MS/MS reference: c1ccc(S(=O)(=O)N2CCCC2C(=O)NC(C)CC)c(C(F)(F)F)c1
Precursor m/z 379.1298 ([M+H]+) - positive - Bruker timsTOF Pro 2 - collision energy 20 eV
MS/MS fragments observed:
strong (>30%): 278.046 [C11H11F3NO2S+] 379.131 [C16H22F3N2O3S+]
medium (5-30%): 70.065 [C4H8N+] 280.042 323.067 [C12H14F3N2O3S+]
Collision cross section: 175.8
